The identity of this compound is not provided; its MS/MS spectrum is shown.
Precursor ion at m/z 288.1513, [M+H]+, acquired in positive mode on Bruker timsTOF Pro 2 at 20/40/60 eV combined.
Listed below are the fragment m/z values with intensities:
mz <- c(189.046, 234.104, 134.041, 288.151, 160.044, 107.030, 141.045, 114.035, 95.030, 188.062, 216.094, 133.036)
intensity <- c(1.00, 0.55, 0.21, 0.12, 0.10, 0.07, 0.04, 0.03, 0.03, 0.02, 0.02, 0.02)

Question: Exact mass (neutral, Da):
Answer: 287.1434
Question: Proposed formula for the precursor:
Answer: C16H19FN3O+
Question: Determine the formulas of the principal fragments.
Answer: 234.104 C12H13FN3O+, 189.046 C10H6FN2O+, 160.044 C9H5FN2+, 95.030 C6H4F+
Question: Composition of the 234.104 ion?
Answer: C12H13FN3O+
Question: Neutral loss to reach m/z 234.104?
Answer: C4H6
Question: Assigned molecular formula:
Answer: C16H18FN3O
Question: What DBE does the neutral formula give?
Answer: 9
Question: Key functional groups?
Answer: amide, benzene ring, pyrazole, aryl fluoride
Question: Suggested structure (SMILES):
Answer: CCN(C(=O)c1ccn(-c2cccc(F)c2)n1)C1CCC1
